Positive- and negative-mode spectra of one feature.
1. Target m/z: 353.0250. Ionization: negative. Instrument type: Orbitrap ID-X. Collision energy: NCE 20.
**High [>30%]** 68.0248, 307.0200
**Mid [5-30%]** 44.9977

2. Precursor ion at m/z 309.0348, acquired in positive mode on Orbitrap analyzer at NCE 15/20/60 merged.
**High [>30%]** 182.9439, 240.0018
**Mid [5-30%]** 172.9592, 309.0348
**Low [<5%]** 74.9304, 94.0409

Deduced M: 308.0268 from 353.0250 as [M+HCOO]-, 308.0275 from 309.0348 as [M+H]+.
Write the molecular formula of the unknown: C12H13BrN4O
For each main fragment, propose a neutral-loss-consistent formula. from the [M+H]+ precursor, 240.0018 C10H11BrNO+; 182.9439 C7H4BrO+
Structure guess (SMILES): CC(CNC(=O)c1cccc(Br)c1)n1cncn1
